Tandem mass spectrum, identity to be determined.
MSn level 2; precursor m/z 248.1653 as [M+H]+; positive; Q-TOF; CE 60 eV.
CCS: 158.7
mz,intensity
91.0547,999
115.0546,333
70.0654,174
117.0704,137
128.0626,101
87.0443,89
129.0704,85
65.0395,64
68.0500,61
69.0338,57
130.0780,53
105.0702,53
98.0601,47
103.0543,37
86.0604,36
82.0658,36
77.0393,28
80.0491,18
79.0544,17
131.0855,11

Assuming [M+H]+, what neutral mass results? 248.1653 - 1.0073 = 247.1580 Da.
5 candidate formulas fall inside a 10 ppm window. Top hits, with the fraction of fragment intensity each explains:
C12H22FNO3 -1.4 ppm, 20%
C15H21NO2 +3.2 ppm, 95%
C8H18FN7O +9.5 ppm, 47%
Result: C15H21NO2 explains the most MS/MS signal at +3.2 ppm, RDBE 6.
Here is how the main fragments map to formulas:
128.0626 C10H8+, loss of C5H14NO2
117.0704 C9H9+, loss of C6H13NO2
115.0546 C9H7+, loss of C6H15NO2
91.0547 C7H7+, loss of C8H15NO2; benzyl/tropylium
70.0654 C4H8N+, loss of C11H14O2; pyrrolinium (proline/pyrrolidine immonium)
For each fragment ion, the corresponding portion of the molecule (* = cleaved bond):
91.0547 *Cc1ccccc1
70.0654 *C1CCN(*)C1
It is 4-(3-benzylpyrrolidin-1-yl)butanoic acid, C15H21NO2; SMILES string C(=O)(O)CCCN1CCC(Cc2ccccc2)C1.
Stereochemistry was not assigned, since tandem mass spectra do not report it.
